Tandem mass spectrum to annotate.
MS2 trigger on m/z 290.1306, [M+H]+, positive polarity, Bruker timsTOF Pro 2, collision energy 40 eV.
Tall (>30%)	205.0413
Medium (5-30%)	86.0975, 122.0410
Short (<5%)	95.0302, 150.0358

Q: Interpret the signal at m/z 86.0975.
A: C5H12N+
Q: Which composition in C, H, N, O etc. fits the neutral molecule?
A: C15H16FN3O2
Q: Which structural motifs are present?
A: amide; phenol; benzene ring; piperidine; pyrazole; aryl fluoride
Q: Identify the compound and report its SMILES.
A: c1cccc(-n2cc(O)c(C(=O)N3CCCCC3)n2)c1F
